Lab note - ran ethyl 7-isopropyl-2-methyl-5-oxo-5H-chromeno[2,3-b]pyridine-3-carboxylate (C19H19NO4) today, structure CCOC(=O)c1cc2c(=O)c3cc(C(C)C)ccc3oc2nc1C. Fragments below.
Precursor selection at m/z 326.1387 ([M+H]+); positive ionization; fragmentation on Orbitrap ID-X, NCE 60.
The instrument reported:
big peaks at m/z 252.1018 [C16H14NO2+] 256.0602 [C14H10NO4+] 282.0762 [C16H12NO4+] 298.1076 [C17H16NO4+].
mid-size peaks at m/z 210.0552 [C13H8NO2+] 236.0707 [C15H10NO2+] 237.0785 [C15H11NO2+] 238.0500 [C14H8NO3+] 255.0526 [C14H9NO4+] 280.0968 [C17H14NO3+] 283.0839 [C16H13NO4+].
